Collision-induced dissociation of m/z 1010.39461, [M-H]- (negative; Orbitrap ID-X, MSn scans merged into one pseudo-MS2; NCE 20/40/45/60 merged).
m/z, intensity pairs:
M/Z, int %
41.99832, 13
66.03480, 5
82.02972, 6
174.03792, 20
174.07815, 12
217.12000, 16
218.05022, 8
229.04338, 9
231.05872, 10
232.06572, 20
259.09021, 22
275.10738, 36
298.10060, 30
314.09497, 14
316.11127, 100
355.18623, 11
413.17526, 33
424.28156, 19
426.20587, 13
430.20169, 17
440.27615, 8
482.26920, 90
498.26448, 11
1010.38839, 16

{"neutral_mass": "1011.4014", "formula": "C50H62ClN11O6S2", "fragments": "41.99832 CNO-", "smiles": "Cc1nc(Nc2ncc(C(=O)Nc3c(C)cccc3Cl)s2)cc(N2CCN(C(=O)CCCCCCC(=O)NC(C(=O)N3CC(O)CC3C(=O)NCc3ccc(-c4scnc4C)cc3)C(C)(C)C)CC2)n1"}
